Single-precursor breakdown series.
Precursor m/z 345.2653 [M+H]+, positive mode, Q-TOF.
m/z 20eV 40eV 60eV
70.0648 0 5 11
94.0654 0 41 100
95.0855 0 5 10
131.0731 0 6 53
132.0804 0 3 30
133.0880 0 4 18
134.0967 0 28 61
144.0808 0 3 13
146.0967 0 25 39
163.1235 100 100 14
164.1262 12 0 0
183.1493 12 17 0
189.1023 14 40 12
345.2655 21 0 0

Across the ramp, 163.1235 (C10H15N2+) is the base peak at the low end and 94.0654 (C6H8N+) at the high end.
fragments: 189.1023 C11H13N2O+, 183.1493 C10H19N2O+, 163.1235 C10H15N2+, 146.0967 C10H12N+, 144.0808 C10H10N+, 134.0967 C9H12N+, 133.0880 C9H11N+, 132.0804 C9H10N+
formula: C20H32N4O
smiles: Cc1cccc(C2CCCN2C(=O)NC2CCC(CN(C)C)CC2)n1
